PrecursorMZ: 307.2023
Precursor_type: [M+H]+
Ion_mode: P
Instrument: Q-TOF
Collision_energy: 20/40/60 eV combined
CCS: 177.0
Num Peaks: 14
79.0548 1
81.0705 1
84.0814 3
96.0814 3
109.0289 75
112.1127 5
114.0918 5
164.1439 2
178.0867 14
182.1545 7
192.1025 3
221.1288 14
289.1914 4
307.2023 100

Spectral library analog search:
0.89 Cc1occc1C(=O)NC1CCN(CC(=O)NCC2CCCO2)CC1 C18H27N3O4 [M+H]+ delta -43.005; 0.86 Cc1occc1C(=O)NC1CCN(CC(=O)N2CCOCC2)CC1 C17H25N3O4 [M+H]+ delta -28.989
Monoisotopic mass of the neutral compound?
306.1943
Possible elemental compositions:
C10H26N8OS (0.0 ppm), C17H26N2O3 (+2.2 ppm), C15H31O4P (-3.2 ppm), C15H23FN6 (-5.9 ppm), C10H23FN8O2 (+7.3 ppm); 14 CHNOPSFCl formulas within 10 ppm
Which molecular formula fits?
C17H26N2O3
Annotated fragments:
221.1288 C12H17N2O2+, 182.1545 C11H20NO+, 178.0867 C10H12NO2+, 112.1127 C7H14N+, 109.0289 C6H5O2+
Structure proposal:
Cc1occc1C(=O)NC1CCN(CCC2(O)CCC2)CC1
Molecule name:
N-{1-[2-(1-hydroxycyclobutyl)ethyl]piperidin-4-yl}-2-methylfuran-3-carboxamide
